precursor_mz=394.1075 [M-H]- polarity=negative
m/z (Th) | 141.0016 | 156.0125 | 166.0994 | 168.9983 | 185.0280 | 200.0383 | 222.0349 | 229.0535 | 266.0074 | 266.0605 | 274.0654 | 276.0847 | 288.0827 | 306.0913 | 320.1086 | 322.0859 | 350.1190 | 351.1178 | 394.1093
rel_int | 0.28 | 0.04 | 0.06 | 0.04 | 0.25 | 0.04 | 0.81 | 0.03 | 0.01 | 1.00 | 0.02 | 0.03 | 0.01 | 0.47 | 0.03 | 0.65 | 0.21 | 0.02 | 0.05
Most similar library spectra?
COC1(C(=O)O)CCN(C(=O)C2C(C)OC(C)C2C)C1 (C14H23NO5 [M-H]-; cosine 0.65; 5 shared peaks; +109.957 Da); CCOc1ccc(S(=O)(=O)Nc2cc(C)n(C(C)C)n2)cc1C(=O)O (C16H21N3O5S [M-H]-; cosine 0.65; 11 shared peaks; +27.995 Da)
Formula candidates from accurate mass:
C17H21N3O6S (-0.8 ppm), C10H27ClN5O5PS (-2.9 ppm), C19H22ClNO6 (+3.1 ppm); 151 CHNOPSFCl formulas within 10 ppm
Elemental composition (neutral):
C17H21N3O6S
Structure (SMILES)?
O=S(=O)(Nc1ccn(C2CCOCC2)n1)c1ccc(OCC)c(C(=O)O)c1
Compound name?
2-ethoxy-5-{[1-(oxan-4-yl)-1H-pyrazol-3-yl]sulfamoyl}benzoic acid
Instrument:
Bruker timsTOF Pro 2
CE:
20 eV
Collision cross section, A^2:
185.1
